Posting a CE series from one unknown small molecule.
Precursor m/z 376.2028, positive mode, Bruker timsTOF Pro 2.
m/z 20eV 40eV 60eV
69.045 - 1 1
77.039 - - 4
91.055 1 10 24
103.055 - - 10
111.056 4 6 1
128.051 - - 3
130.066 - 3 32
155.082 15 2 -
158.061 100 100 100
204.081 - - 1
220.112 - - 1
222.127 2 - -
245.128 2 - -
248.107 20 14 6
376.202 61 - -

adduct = [M+H]+
fragments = 158.061 C10H8NO+; 155.082 C7H11N2O2+; 130.066 C9H8N+; 103.055 C8H7+; 91.055 C7H7+
formula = C23H25N3O2
smiles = Cn1cc(C(=O)N2CC3OCCN(Cc4ccccc4)C3C2)c2ccccc21
